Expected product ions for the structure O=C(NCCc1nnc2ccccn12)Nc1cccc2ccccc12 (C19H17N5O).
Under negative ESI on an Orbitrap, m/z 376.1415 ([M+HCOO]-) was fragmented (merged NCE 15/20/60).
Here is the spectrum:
41.9980	5	CNO-
44.9977	6
142.0654	100	C10H8N-
187.0616	14	C9H7N4O-
330.1352	57	C19H16N5O-
